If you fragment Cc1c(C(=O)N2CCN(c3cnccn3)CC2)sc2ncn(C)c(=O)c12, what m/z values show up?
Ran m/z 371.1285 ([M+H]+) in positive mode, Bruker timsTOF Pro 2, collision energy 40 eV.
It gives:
179.028 6 C8H7N2OS+
192.057 4 C9H10N3S+
207.023 100 C9H7N2O2S+
209.020 7
